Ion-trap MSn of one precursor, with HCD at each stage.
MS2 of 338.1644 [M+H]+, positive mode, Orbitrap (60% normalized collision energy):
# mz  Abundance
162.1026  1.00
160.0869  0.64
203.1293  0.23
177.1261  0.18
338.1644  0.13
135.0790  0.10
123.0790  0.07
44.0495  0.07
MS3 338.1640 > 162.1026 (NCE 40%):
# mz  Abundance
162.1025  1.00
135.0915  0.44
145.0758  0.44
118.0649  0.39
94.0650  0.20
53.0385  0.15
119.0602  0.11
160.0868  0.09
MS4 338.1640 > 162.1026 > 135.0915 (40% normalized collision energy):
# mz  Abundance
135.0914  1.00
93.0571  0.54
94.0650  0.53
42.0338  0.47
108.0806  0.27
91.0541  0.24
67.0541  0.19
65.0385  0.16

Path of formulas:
C15H24N5O2S+ -(C6H12N2O2S)-> C9H12N3+ -(CHN)-> C8H11N2+
Formula	C15H23N5O2S
Smiles	n1cnc(C)cc1N1CC2CN(S(=O)(=O)N3CCCC3)CC2C1
